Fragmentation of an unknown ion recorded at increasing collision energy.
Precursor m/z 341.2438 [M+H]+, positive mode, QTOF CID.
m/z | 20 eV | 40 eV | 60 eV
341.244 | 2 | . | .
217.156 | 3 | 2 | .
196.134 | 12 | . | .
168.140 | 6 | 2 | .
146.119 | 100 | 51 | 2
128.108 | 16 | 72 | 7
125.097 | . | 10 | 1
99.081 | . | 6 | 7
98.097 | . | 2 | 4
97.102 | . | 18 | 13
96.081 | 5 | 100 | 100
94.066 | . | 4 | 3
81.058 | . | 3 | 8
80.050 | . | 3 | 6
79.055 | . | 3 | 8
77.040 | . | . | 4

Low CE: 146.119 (C7H16NO2+) most intense. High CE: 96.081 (C6H10N+) most intense.
Dominant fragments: 196.134 C11H18NO2+, 146.119 C7H16NO2+, 128.108 C7H14NO+, 125.097 C8H13O+, 97.102 C7H13+, 96.081 C6H10N+. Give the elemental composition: C18H32N2O4. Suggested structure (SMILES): C(OC)C1(O)CCN(C(=O)C(C)NC(=O)CC2CCCCC2)CC1. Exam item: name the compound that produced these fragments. 2-cyclohexyl-N-{1-[4-hydroxy-4-(methoxymethyl)piperidin-1-yl]-1-oxopropan-2-yl}acetamide.
